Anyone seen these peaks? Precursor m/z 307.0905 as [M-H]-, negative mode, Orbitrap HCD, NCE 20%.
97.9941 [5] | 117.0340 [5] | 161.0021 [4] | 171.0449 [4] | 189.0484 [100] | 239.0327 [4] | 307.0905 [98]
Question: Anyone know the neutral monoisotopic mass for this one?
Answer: 308.0983
Question: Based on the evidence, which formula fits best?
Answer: C18H16N2OS
Question: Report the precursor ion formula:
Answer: C18H15N2OS-
Question: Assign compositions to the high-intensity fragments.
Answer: 189.0484 C10H9N2S-; 117.0340 C8H5O-; 97.9941 C3H2N2S-
Question: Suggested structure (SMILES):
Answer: O=C(Cc1ccccc1)Nc1ncc(Cc2ccccc2)s1
